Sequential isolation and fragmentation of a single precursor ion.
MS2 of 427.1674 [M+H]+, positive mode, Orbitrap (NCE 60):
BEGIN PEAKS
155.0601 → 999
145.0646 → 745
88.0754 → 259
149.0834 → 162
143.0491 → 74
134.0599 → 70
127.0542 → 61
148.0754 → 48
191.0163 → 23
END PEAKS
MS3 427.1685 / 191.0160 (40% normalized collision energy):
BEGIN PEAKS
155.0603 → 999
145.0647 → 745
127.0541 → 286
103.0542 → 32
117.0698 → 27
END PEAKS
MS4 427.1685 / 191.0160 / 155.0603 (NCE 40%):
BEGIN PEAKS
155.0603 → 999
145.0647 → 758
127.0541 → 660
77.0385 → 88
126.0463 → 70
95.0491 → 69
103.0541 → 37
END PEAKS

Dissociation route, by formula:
C23H27N2O4S+, minus C13H20N2O2 gives C10H7O2S+
formula: C23H26N2O4S
smiles: c1c(OC)cccc1C(CNS(=O)(=O)c1cccc2ccccc12)N1CCOCC1
